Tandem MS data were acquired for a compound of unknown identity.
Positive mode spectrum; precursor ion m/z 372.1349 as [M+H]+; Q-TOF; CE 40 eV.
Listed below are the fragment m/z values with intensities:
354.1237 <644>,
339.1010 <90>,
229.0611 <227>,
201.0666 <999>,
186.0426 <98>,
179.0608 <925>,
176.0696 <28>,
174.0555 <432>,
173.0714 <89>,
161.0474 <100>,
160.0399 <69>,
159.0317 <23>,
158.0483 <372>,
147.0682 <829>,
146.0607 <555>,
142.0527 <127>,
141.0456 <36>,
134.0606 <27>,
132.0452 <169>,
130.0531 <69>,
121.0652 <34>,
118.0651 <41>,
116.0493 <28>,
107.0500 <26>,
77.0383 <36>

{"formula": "C22H17N3O3", "smiles": "COc1ccc(-n2ccc(=O)c(C(=O)Nc3cccc4ccccc34)n2)cc1"}
